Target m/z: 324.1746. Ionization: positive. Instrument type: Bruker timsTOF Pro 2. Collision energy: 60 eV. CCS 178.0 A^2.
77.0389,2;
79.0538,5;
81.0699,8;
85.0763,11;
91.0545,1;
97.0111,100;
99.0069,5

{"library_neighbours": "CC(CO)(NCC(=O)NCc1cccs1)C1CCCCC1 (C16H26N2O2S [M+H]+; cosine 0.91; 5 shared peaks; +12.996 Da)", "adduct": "[M+H]+", "candidate_formulas": "C16H25N3O2S (+1.8 ppm), C15H27ClFNO3 (+3.0 ppm), C13H23F2N3O4 (+5.1 ppm), C16H22FN3O3 (+8.7 ppm); 27 CHNOPSFCl formulas within 10 ppm", "formula": "C16H25N3O2S", "rdbe": "6", "groups": "amide, secondary amine, tertiary amine, thiophene", "smiles": "O=C(CN1CCNCCC12CCOCC2)NCc1cccs1", "name": "2-{3-oxa-7,10-diazaspiro[5.6]dodecan-7-yl}-N-[(thiophen-2-yl)methyl]acetamide"}
